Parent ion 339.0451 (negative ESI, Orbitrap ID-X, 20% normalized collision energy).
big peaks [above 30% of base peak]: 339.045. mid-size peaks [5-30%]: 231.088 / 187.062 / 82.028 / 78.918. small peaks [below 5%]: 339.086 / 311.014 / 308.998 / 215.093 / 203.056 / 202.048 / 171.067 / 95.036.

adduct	[M-H]-
formula	C13H17BrN4O2
diagnostic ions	78.918 = bromide
groups	benzene ring; aryl bromide
smiles	CCOc1cc(CNc2ncn[nH]2)cc(Br)c1OCC
